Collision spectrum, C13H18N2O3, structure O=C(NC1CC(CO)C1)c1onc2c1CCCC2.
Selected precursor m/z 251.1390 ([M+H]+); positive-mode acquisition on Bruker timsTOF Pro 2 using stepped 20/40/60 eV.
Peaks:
65.039 2 C5H5+
67.054 16 C5H7+
77.038 5
80.013 18 C4H2NO+
81.033 3 C5H5O+
94.066 10 C6H8N+
96.081 3 C6H10N+
122.061 26 C7H8NO+
125.035 4 C5H5N2O2+
150.055 43 C8H8NO2+
167.082 100 C8H11N2O2+
179.082 13 C9H11N2O2+
209.093 3 C10H13N2O3+
233.130 11 C13H17N2O2+
251.140 67 C13H19N2O3+
